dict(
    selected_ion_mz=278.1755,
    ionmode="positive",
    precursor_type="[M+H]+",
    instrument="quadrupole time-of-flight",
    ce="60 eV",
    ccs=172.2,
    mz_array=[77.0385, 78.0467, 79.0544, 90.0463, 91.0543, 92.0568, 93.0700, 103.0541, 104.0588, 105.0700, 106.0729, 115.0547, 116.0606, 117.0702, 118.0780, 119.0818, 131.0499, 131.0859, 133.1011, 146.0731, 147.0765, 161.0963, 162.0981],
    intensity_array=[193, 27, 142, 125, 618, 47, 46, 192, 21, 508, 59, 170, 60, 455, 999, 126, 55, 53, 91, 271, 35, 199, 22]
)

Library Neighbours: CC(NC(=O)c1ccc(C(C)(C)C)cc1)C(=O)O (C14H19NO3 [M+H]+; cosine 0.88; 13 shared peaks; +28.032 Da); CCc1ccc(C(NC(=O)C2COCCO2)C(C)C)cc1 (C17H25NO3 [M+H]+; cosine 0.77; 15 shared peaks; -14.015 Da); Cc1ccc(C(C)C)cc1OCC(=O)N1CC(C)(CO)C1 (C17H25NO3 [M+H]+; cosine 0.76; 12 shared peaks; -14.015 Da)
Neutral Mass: 277.1678
Candidate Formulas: C16H23NO3 (+1.6 ppm), C14H25F2NS (+2.3 ppm), C13H24FNO4 (-2.6 ppm), C10H24N5O2P (+5.3 ppm), C14H20FN5 (-7.4 ppm); 8 CHNOPSFCl formulas within 10 ppm
Formula: C16H23NO3
Fragments: 146.0731 C10H10O+; 118.0780 C9H10+; 117.0702 C9H9+
Rdbe: 6
Smiles: CC(C)C(NC(=O)c1ccc(C(C)(C)C)cc1)C(=O)O
